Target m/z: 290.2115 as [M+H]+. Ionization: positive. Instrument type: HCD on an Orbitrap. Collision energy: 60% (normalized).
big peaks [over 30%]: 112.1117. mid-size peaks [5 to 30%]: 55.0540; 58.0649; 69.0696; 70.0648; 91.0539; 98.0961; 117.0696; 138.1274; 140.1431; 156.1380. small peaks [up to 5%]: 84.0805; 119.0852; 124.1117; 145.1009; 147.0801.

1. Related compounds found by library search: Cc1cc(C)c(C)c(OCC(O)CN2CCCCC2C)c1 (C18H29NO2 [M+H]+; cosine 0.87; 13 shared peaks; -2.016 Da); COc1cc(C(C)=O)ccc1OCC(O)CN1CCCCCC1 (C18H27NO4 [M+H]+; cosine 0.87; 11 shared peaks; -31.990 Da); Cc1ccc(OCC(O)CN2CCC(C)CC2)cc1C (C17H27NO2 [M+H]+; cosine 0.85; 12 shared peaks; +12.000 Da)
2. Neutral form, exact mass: 289.2042
3. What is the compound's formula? C18H27NO2
4. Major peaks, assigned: 138.1274 C9H16N+, 112.1117 C7H14N+, 98.0961 C6H12N+
5. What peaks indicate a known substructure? 91.0539 = benzyl/tropylium
6. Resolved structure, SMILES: CC1CCCN(CC(O)COc2ccc3c(c2)CCC3)C1
